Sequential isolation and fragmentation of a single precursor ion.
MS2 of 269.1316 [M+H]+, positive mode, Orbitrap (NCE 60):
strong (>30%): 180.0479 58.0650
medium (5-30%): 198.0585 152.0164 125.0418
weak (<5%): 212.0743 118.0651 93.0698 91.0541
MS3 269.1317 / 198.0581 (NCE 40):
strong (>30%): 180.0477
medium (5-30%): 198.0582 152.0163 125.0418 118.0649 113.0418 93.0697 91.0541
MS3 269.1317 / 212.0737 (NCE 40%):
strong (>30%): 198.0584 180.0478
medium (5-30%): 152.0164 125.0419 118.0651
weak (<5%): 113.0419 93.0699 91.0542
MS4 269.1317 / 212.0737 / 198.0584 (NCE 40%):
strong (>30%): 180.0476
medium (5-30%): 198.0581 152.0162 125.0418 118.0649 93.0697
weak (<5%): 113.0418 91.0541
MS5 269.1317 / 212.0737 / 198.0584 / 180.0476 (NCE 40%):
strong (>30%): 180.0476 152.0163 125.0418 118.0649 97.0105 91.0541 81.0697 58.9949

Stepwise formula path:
C13H21N2O2S+, minus C4H9N gives C9H12NO2S+
C13H21N2O2S+, minus C3H7N gives C10H14NO2S+, minus CH2 gives C9H12NO2S+, minus H2O gives C9H10NOS+
FORMULA	C13H20N2O2S
SMILES	COC(=O)c1c(N)sc2c1CC(C)(C)NC2(C)C
